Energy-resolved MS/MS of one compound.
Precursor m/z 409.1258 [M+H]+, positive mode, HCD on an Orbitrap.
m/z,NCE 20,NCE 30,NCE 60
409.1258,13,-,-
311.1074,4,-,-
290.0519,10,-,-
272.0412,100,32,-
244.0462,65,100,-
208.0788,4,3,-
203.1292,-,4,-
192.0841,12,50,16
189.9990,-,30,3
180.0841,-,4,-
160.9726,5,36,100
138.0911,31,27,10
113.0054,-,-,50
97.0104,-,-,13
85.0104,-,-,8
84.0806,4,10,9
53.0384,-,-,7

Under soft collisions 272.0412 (C11H14NO3S2+) leads; under hard collisions 160.9726 (C5H5O2S2+) leads.
MS2 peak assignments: 272.0412 C11H14NO3S2+, 244.0462 C10H14NO2S2+, 189.9990 C6H8NO2S2+, 160.9726 C5H5O2S2+, 138.0911 C8H12NO+, 97.0104 C5H5S+. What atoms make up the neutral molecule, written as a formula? C19H24N2O4S2. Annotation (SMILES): COc1ccc(NC(=O)C2CCCN(S(=O)(=O)c3ccc(C)s3)C2)cc1C.
